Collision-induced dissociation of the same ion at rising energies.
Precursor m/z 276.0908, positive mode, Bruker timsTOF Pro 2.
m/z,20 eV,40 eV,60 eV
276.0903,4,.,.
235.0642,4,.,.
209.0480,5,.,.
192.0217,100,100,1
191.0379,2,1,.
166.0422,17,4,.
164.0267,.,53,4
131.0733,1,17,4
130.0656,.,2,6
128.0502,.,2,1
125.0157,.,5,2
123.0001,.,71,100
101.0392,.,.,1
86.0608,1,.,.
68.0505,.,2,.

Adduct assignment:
[M+H]+
What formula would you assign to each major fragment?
192.0217 C10H7ClNO+; 166.0422 C9H9ClN+; 164.0267 C9H7ClN+; 131.0733 C9H9N+
Which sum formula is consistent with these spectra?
C14H14ClN3O
SMILES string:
CC(CC#N)NC(=O)c1c(Cl)c2ccccc2n1C
